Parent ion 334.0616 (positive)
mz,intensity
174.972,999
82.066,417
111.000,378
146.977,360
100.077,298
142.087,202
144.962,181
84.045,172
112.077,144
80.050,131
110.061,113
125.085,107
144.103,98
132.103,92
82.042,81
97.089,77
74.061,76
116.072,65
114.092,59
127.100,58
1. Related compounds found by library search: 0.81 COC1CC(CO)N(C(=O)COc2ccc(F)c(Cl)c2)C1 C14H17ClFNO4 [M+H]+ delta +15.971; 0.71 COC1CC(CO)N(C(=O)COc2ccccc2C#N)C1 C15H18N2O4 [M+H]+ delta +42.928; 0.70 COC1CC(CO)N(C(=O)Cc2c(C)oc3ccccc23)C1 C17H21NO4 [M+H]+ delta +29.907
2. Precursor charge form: [M+H]+
3. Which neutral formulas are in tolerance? C9H14ClF2N3O6 (+1.2 ppm), C14H17Cl2NO4 (+2.6 ppm), C15H9F2N3O4 (-5.4 ppm); 87 CHNOPSFCl formulas within 10 ppm
4. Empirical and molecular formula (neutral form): C14H17Cl2NO4
5. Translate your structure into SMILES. C1C(OC)CN(C(=O)COc2cc(Cl)ccc2Cl)C1CO
6. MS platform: Bruker timsTOF Pro 2
7. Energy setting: 40 eV
8. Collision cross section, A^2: 173.7
